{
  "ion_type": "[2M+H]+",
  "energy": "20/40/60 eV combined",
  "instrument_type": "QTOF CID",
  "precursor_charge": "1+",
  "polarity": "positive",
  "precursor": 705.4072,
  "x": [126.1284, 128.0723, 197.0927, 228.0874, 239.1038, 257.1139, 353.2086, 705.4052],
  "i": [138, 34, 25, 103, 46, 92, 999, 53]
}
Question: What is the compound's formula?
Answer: C18H28N2O5
Question: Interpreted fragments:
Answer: 353.2086 C18H29N2O5+, 257.1139 C11H17N2O5+, 239.1038 C11H15N2O4+, 228.0874 C10H14NO5+, 128.0723 C6H10NO2+, 126.1284 C8H16N+
Question: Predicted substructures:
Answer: carboxylic acid, amide, lactam, morpholine
Question: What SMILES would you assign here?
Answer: O=C(O)CC1CN(C(=O)C2CC(=O)N(C3CCC(C)CC3)C2)CCO1
